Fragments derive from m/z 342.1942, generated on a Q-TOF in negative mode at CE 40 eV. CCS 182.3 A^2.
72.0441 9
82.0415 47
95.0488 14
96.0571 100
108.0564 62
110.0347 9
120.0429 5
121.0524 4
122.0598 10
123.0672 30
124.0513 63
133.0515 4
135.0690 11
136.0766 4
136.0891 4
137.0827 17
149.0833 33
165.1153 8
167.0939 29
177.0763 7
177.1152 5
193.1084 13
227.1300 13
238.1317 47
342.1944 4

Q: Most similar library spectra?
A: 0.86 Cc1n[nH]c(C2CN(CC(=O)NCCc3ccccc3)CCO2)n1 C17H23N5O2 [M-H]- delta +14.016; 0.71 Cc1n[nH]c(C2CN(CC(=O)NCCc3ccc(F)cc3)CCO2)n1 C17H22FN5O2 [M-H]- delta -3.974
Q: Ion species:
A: [M-H]-
Q: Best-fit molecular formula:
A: C18H25N5O2
Q: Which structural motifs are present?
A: amide; tertiary amine; benzene ring; morpholine
Q: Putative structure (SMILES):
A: Cc1n[nH]c(C2CN(C(C)C(=O)NCCc3ccccc3)CCO2)n1
